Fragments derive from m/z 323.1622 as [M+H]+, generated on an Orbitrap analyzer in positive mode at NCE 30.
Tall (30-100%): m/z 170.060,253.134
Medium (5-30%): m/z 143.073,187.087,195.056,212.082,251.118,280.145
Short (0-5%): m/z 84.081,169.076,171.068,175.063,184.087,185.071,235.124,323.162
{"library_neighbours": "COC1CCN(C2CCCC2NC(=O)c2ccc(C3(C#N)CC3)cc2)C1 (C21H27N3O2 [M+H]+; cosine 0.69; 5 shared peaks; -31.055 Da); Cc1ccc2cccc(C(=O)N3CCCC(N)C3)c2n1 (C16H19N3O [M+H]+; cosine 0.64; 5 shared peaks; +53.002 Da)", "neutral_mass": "322.1542", "candidate_formulas": "C14H27FN2OS2 (+0.1 ppm), C14H19FN6O2 (-1.3 ppm), C16H22F4O2 (-2.1 ppm), C17H18N6O (+2.2 ppm), C16H23ClN4O (-3.5 ppm); 20 CHNOPSFCl formulas within 5 ppm", "formula": "C17H18N6O", "fragments": "253.134 C16H17N2O+, 195.056 C12H7N2O+, 187.087 C11H11N2O+, 170.060 C11H8NO+, 143.073 C10H9N+", "smiles": "Cc1ccnc2ccc(C(=O)NC3(c4nn[nH]n4)CCCC3)cc12"}
